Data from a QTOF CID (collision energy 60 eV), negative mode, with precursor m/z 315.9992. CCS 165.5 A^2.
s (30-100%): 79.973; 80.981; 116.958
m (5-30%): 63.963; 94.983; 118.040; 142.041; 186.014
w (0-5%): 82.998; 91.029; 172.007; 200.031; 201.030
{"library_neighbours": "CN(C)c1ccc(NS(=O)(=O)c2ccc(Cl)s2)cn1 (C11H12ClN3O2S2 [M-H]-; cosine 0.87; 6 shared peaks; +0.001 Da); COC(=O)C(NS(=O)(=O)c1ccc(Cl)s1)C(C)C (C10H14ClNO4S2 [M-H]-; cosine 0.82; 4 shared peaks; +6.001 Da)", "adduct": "[M-H]-", "formula": "C11H12ClN3O2S2", "fragments": "116.958 C4H2ClS-; 80.981 C4HS-; 79.973 C4S-", "smiles": "CN(C)c1ncccc1NS(=O)(=O)c1ccc(Cl)s1"}
